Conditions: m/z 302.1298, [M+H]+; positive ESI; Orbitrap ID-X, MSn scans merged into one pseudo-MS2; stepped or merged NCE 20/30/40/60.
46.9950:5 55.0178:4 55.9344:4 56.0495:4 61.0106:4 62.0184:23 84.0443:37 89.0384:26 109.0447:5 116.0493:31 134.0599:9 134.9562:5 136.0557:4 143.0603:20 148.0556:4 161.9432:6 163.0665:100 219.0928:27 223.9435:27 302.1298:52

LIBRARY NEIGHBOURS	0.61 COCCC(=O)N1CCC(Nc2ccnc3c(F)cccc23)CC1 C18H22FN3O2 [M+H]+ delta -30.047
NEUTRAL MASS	301.1227
FORMULA	C16H16FN3O2
FRAGMENTS	219.0928 C12H12FN2O+, 163.0665 C9H8FN2+, 143.0603 C9H7N2+, 109.0447 C7H6F+, 84.0443 C4H6NO+
SMILES	CC(C(=O)Nc1cnc2c(F)cccc2c1)C1CCC(=O)N1
